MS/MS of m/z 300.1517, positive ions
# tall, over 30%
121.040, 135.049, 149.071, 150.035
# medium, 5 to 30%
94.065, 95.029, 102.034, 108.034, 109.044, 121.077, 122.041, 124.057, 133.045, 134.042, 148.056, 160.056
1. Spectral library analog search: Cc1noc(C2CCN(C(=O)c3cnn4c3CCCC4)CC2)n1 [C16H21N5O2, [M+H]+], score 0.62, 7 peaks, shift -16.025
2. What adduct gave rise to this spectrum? [M+H]+
3. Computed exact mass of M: 299.1434
4. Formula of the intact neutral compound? C17H18FN3O
5. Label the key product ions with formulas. 150.035 C8H5FNO+; 149.071 C8H9N2O+; 135.049 C8H6FN+
6. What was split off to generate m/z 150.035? C9H14N2
7. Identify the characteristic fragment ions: 109.044 = fluorobenzyl
8. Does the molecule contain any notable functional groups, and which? amide; benzene ring; pyrazole; aryl fluoride
9. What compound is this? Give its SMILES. O=C(c1cnn2c1CCCC2)N1CCCc2cc(F)ccc21
10. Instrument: Bruker timsTOF Pro 2
11. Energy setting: 60 eV
